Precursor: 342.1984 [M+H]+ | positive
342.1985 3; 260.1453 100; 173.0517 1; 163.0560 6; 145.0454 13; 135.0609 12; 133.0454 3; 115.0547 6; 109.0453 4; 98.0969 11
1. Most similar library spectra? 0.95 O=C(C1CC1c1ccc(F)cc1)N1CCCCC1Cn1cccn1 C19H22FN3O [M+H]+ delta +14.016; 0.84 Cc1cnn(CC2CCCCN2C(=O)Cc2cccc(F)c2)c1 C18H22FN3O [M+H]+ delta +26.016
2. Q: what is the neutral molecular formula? C20H24FN3O
3. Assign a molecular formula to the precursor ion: C20H25FN3O+
4. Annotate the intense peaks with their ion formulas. 260.1453 C16H19FNO+; 145.0454 C10H6F+; 135.0609 C9H8F+
5. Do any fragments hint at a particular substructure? 109.0453 = fluorobenzyl
6. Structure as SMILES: Cc1cnn(CC2CCCCN2C(=O)C2CC2c2ccccc2F)c1
7. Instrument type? Bruker timsTOF Pro 2
8. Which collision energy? 20/40/60 eV combined
9. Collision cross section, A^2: 184.1
